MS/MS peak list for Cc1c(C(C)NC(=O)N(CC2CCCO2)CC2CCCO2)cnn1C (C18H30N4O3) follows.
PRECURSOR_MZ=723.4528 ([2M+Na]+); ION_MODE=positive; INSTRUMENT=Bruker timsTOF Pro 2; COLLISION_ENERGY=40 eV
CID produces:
+++, >30%	373.2210 [C18H30N4NaO3+]
++, 5-30%	137.0605 [C8H9O2+] / 179.1075 [C11H15O2+]
CCS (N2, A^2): 265.8
